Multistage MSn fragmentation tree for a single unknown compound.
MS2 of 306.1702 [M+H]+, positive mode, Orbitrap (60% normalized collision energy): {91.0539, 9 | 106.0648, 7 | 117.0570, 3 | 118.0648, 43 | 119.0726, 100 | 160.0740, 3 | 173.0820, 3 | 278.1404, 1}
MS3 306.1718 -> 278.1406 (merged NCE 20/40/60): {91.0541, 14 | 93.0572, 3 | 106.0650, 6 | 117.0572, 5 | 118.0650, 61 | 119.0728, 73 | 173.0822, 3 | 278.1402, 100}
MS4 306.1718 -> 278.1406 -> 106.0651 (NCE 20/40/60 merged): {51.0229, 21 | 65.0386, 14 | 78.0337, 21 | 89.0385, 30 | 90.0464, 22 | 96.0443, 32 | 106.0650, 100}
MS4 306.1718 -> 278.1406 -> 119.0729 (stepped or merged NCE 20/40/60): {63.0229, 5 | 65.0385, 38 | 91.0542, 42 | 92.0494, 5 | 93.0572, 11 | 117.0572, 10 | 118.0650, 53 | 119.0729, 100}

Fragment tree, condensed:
C18H20N5+ -(C2H4)-> C16H16N5+ -(C9H8N4)-> C7H8N+
C18H20N5+ -(C2H4)-> C16H16N5+ -(C8H7N4)-> C8H9N+
What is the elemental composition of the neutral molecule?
C18H19N5
What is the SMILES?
c1nc(C2CCC2)ccc1CNc1cccc(-c2ncn[nH]2)c1
